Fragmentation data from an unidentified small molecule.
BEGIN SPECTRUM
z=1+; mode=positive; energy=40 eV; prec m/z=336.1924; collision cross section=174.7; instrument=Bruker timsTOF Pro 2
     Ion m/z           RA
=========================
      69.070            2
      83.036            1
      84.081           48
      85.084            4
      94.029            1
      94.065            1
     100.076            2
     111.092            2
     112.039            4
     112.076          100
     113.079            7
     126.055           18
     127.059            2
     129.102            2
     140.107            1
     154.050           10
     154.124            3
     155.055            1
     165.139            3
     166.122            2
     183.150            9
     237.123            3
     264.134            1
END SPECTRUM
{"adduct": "[M+H]+", "formula": "C17H25N3O4", "smiles": "COc1cc(CCC(=O)N2CCCC(C(=O)NCC3CC3)C2)on1"}
